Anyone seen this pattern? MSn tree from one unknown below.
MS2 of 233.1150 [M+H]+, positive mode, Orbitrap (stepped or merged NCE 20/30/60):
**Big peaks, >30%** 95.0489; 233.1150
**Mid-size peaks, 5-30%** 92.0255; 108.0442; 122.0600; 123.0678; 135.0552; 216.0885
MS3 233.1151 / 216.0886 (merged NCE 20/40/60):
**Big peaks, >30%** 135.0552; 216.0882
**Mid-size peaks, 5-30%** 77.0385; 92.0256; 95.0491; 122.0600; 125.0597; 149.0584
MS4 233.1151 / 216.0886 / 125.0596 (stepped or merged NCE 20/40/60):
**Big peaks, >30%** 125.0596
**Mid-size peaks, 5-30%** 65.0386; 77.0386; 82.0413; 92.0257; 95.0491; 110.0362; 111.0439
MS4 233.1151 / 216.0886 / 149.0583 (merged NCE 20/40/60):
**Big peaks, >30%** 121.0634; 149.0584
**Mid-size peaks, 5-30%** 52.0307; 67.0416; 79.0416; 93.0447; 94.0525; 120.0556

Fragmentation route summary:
C10H13N6O+, minus H3N gives C10H10N5O+
{"formula": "C10H12N6O", "smiles": "COc1ccc(N=Nc2c(N)n[nH]c2N)cc1"}
